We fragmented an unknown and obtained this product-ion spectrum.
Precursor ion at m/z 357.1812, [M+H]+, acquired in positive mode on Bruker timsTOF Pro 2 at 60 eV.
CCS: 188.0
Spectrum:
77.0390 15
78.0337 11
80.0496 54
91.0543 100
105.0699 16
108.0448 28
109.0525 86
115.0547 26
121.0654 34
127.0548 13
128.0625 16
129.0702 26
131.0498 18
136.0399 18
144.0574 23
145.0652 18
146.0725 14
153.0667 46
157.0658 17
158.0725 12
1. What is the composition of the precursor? C20H25N2O4+
2. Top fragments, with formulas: 109.0525 C6H7NO+; 91.0543 C7H7+; 80.0496 C5H6N+
3. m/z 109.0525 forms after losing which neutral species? C14H18NO3
4. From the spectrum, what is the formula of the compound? C20H24N2O4
5. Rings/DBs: 10
6. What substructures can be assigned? amide; methoxy; benzene ring; pyridine
7. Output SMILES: COc1ccccc1C1(CNC(=O)c2ccn(C)c(=O)c2)CCOCC1
